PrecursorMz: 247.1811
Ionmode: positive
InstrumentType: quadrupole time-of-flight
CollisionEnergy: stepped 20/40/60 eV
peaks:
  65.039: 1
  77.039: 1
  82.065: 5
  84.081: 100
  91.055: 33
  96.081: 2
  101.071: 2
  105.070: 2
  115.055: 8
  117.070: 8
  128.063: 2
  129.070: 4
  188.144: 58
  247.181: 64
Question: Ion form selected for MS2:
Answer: [M+H]+
Question: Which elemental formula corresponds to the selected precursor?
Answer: C15H23N2O+
Question: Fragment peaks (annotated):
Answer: 188.144 C13H18N+; 91.055 C7H7+; 84.081 C5H10N+
Question: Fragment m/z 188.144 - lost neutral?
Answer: C2H5NO
Question: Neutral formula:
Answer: C15H22N2O
Question: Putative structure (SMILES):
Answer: CNC(=O)CN1CCCC1CCc1ccccc1
